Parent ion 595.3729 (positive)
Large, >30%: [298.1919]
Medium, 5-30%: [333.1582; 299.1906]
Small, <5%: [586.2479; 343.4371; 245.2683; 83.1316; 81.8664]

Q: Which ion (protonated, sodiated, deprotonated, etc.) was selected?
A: [2M+H]+
Q: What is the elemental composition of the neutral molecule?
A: C18H23N3O
Q: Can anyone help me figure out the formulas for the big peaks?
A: 298.1919 C18H24N3O+
Q: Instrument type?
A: Bruker timsTOF Pro 2
Q: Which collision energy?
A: 40 eV
